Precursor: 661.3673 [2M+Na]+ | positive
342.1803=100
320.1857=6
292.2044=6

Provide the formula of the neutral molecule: C17H25N3O3. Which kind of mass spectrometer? Bruker timsTOF Pro 2. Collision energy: 40 eV. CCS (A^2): 260.7.
